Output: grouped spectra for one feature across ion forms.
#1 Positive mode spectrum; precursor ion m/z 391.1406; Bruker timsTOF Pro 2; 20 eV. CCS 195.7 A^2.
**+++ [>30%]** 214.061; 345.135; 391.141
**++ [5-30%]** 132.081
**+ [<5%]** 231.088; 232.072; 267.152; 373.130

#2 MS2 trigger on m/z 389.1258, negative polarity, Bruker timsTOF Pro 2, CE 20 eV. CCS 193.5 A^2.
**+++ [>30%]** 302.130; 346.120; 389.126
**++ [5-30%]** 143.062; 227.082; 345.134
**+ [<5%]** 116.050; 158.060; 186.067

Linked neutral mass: 390.1333 from 391.1406 as [M+H]+; 390.1331 from 389.1258 as [M-H]-
- Formula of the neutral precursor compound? C21H18N4O4
- Fragment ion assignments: from the [M+H]+ precursor, 345.135 C20H17N4O2+; 214.061 C11H8N3O2+; 132.081 C9H10N+
- Structure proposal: NC(=O)c1cc(C(=O)N2Cc3ccccc3CC2C(=O)O)nn1-c1ccccc1
